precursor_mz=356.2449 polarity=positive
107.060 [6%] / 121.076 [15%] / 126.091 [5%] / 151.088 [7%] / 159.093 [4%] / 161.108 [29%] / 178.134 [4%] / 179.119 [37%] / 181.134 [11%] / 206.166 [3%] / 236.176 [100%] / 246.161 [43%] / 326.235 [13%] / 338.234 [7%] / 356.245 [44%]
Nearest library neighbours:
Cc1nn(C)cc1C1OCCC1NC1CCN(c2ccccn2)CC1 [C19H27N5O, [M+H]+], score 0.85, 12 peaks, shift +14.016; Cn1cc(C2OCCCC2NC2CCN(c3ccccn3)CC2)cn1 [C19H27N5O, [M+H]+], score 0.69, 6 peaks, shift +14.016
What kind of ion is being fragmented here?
[M+H]+
Which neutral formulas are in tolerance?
C20H29N5O (+1.2 ppm), C17H30FN5O2 (-2.1 ppm), C14H31F2N5O3 (-5.3 ppm), C14H34ClN5O3 (+7.3 ppm); 19 CHNOPSFCl formulas within 10 ppm
Which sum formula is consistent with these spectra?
C20H29N5O
Molecular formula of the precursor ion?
C20H30N5O+
Canonical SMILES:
C1(c2c(C)nn(C)c2C)OCCC1NC1CCN(c2ccccn2)CC1
Instrument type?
Bruker timsTOF Pro 2
Energy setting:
20 eV
CCS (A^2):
177.2
